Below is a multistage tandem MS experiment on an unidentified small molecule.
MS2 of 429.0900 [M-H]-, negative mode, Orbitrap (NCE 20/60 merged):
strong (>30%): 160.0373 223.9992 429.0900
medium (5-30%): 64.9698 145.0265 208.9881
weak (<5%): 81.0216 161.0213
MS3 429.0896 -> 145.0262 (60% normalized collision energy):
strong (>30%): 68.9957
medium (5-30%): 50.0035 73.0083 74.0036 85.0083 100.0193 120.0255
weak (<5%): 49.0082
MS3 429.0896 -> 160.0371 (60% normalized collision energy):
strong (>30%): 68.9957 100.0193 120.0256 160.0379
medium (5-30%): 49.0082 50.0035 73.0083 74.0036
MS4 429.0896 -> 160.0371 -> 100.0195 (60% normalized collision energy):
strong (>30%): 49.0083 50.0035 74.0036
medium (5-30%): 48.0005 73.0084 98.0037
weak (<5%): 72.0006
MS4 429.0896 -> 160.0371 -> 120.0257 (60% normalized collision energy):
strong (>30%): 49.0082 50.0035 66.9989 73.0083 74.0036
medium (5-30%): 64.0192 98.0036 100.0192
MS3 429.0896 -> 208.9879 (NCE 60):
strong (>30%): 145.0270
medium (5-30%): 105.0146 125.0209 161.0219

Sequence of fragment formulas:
C19H17F4N2O3S- -(C12H13FN2O3S)-> C7H4F3-
State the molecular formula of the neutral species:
C19H18F4N2O3S
What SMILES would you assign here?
O=C1CC(CNS(=O)(=O)c2cccc(C(F)(F)F)c2)CN1Cc1ccc(F)cc1
